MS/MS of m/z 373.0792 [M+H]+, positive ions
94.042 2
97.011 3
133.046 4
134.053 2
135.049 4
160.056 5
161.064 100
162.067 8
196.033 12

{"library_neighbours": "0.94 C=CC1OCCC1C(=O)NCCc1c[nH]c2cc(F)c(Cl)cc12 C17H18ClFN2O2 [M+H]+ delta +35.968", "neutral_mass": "372.0711", "candidate_formulas": "C12H20O11S (-1.9 ppm), C16H18ClFN2O3S (+2.3 ppm), C15H21N2O3PS2 (-3.2 ppm), C19H14F2N2O2S (-6.7 ppm); 171 CHNOPSFCl formulas within 10 ppm", "formula": "C16H18ClFN2O3S", "precursor_ion": "C16H19ClFN2O3S+", "smiles": "O=C(NCCc1c[nH]c2cc(F)c(Cl)cc12)C1CCCS(=O)(=O)C1", "instrument": "Bruker timsTOF Pro 2", "collision_energy": "60 eV", "ccs": "178.9"}
